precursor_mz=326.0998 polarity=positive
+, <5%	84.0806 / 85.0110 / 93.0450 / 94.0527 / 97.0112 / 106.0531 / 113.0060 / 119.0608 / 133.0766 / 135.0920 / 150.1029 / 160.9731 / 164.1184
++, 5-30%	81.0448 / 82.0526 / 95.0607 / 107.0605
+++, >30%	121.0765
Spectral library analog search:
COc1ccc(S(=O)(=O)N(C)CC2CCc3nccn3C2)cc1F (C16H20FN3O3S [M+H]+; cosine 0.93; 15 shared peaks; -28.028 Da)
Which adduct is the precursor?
[M+H]+
Give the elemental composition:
C14H19N3O2S2
Can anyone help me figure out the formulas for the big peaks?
121.0765 C7H9N2+; 107.0605 C6H7N2+; 95.0607 C5H7N2+; 82.0526 C4H6N2+; 81.0448 C4H5N2+
Predicted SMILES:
Cc1ccc(S(=O)(=O)N(C)CC2CCc3nccn3C2)s1
Name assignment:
N-({5H,6H,7H,8H-imidazo[1,2-a]pyridin-6-yl}methyl)-N,5-dimethylthiophene-2-sulfonamide
Instrument:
Bruker timsTOF Pro 2
Collision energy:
60 eV
CCS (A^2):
170.6
